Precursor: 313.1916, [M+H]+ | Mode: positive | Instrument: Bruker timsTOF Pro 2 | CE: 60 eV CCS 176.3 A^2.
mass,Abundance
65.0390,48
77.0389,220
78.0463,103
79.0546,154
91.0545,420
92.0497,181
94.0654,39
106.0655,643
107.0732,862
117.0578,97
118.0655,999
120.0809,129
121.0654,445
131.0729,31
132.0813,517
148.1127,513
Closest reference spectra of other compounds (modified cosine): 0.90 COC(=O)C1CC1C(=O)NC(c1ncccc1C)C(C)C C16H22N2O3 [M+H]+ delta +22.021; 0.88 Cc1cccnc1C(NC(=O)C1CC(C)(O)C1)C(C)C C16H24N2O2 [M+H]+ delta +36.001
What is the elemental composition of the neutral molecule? C19H24N2O2
What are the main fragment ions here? 148.1127 C10H14N+; 132.0813 C9H10N+; 121.0654 C8H9O+; 118.0655 C8H8N+; 107.0732 C7H9N+; 106.0655 C7H8N+; 91.0545 C7H7+; 77.0389 C6H5+
Annotated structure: N(C(=O)Cc1cccc(OC)c1)C(c1ncccc1C)C(C)C
What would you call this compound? 2-(3-methoxyphenyl)-N-[2-methyl-1-(3-methylpyridin-2-yl)propyl]acetamide
